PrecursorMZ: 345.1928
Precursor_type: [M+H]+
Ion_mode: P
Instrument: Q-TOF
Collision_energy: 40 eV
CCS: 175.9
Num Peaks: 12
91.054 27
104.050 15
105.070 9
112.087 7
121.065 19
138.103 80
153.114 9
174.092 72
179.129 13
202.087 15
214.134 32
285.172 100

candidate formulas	C12H30Cl2N6O (-0.8 ppm), C18H24N4O3 (+2.0 ppm), C12H25N8O2P (+5.0 ppm); 43 CHNOPSFCl formulas within 10 ppm
formula	C18H24N4O3
groups	amide; methoxy; benzene ring; morpholine
smiles	CCCc1n[nH]c(C2CN(C(=O)C(OC)c3ccccc3)CCO2)n1
name	2-methoxy-2-phenyl-1-[2-(3-propyl-1H-1,2,4-triazol-5-yl)morpholin-4-yl]ethan-1-one
